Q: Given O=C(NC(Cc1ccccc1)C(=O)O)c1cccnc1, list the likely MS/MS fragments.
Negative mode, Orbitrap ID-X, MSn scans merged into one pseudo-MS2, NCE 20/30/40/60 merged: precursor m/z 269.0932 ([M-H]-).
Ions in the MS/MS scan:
+++ above 30% of base peak:
41.9982 121.0400 225.1021 269.0913
++ 5-30%:
78.0346 91.0547 133.0401 134.0477 147.0441
+ below 5%:
93.0454 103.0296
